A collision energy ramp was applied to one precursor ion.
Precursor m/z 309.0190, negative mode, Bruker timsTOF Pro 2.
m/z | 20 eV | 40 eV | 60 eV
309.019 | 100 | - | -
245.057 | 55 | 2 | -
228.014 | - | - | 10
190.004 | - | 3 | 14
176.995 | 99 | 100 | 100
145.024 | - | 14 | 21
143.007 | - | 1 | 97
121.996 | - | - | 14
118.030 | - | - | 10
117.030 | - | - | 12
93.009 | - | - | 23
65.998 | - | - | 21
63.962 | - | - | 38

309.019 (C10H11F2N2O3S2-) dominates at low energy and 176.995 (C5H3F2N2OS-) at high energy.
1. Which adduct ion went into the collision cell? [M-H]-
2. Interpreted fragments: 245.057 C10H11F2N2OS-; 176.995 C5H3F2N2OS-; 145.024 C5H6FN2S-; 143.007 C5HF2N2O-; 93.009 C4HN2O-; 63.962 O2S-
3. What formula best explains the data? C10H12F2N2O3S2
4. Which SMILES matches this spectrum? O=S1(=O)CC(CCSc2nc(O)cc(C(F)F)n2)C1
5. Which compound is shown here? 3-(2-{[4-(difluoromethyl)-6-hydroxypyrimidin-2-yl]sulfanyl}ethyl)-1lambda6-thietane-1,1-dione
